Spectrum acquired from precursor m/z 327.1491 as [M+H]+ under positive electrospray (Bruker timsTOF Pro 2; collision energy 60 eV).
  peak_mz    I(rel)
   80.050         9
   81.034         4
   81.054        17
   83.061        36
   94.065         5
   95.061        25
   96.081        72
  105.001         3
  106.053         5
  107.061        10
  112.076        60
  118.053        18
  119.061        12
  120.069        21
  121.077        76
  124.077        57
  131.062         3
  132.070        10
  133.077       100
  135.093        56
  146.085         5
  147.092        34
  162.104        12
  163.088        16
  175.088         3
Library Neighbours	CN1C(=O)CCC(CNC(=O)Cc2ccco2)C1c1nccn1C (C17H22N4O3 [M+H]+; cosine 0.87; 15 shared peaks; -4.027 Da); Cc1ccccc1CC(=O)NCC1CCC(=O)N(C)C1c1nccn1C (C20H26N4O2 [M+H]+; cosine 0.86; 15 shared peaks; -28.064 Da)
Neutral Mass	326.1413
Candidate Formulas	C14H20ClFN6 (-1.2 ppm), C14H22N4O3S (+1.7 ppm), C16H23ClF4 (-1.9 ppm), C19H19FN2O2 (-3.8 ppm); 44 CHNOPSFCl formulas within 10 ppm
Formula	C14H22N4O3S
Fragments	133.077 C8H9N2+; 124.077 C7H10NO+; 121.077 C7H9N2+; 112.076 C6H10NO+; 96.081 C6H10N+
Rdbe	6
Smiles	N1(C)C(=O)CCC(CNS(=O)(=O)C2CC2)C1c1nccn1C
